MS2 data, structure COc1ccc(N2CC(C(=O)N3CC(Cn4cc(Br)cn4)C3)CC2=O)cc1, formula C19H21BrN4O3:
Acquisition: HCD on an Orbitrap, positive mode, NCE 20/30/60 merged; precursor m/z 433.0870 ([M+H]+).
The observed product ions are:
# >30%
136.0753 [C8H10NO+]	298.0186 [C11H13BrN3O2+]	433.0864 [C19H22BrN4O3+]
# 5-30%
108.0566	121.0519	152.0703 [C8H10NO2+]
# <5%
70.0648 [C4H8N+]	84.0441 [C4H6NO+]	109.0645 [C7H9O+]	112.0390 [C5H6NO2+]	158.9550 [C4H4BrN2+]	198.9867 [C7H8BrN2+]	216.9971
